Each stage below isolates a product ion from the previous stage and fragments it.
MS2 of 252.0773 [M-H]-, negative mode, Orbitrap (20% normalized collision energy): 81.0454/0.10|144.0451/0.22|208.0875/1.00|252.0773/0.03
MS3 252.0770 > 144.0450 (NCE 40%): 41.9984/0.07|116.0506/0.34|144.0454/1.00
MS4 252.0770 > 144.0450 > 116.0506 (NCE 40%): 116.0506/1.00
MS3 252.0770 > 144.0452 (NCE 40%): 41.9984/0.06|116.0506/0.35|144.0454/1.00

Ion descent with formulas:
C14H10N3O2- -(C5H4N2O)-> C9H6NO- -(CO)-> C8H6N-
Q: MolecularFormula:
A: C14H11N3O2
Q: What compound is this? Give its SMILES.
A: c1cccc2nc(-n3ccnc3C)cc(C(=O)O)c12
